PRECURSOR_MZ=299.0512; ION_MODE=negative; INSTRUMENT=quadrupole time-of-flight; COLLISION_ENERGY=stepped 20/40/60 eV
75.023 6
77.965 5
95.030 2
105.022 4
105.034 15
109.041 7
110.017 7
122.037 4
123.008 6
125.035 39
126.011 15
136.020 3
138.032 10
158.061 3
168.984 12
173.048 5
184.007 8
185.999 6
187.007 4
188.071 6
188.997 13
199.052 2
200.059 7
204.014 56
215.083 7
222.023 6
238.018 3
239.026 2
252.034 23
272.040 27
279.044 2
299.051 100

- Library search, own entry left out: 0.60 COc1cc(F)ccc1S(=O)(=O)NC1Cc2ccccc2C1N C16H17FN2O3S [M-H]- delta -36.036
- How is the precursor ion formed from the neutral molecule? [M-H]-
- Exact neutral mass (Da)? 300.0580
- Candidate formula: C12H13FN2O4S
- Which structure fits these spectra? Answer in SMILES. COc1ccc(S(=O)(=O)Nc2onc(C)c2C)c(F)c1
